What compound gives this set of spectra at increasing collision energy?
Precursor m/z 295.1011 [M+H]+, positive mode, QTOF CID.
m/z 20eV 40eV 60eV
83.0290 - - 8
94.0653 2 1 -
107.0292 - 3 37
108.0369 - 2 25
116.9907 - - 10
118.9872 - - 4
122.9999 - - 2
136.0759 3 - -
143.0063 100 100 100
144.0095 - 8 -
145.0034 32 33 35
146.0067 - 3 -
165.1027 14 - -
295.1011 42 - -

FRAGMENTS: 165.1027 C9H13N2O+, 143.0063 C7H5ClF+, 108.0369 C7H5F+, 107.0292 C7H4F+
FORMULA: C15H16ClFN2O
SMILES: O=C(N(C)Cc1c(F)cccc1Cl)C1(C#N)CCCC1
